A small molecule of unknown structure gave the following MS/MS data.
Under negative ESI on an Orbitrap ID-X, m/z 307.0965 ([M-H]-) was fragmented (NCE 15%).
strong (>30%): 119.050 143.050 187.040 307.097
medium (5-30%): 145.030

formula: C19H16O4
smiles: c1cc(O)ccc1C=CC(=O)CC(=O)C=Cc1ccc(O)cc1
name: Bisdemethoxycurcumin
main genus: Curcuma
